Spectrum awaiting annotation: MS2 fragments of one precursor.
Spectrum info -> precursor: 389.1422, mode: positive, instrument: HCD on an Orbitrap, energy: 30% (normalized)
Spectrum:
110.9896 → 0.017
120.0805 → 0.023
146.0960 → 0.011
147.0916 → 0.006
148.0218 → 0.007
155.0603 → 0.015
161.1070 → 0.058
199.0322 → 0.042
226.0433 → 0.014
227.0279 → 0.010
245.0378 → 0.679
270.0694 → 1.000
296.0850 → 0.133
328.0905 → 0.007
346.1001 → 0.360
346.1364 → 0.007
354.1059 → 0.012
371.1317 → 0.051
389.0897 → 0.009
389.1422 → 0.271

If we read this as [M+H]+, the neutral should be 389.1422 - 1.0073 = 388.1349 Da.
formula_candidates=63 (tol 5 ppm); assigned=C22H20N4OS; error=-2.2 ppm; rdbe=15
With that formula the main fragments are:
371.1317 C22H19N4S+, loss of water (H2O)
346.1001 C20H16N3OS+, loss of C2H5N
296.0850 C16H14N3OS+, loss of C6H7N
270.0694 C14H12N3OS+, loss of C8H9N
199.0322 C11H7N2S+, loss of C11H14N2O
161.1070 C10H13N2+, loss of C12H8N2OS
Assign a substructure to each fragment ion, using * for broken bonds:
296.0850 *CCN(CC*)C(=O)c1csc(-c2cc3ccccc3[nH]2)n1
270.0694 *c1nc(C(=O)N2CCN(c3ccccc3)CC2)cs1
199.0322 *c1csc(-c2cc3ccccc3[nH]2)n1
161.1070 *N1CCN(c2ccccc2)CC1
Result: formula C22H20N4OS, SMILES N1(c2ccccc2)CCN(C(=O)c2csc(-c3cc4ccccc4[nH]3)n2)CC1
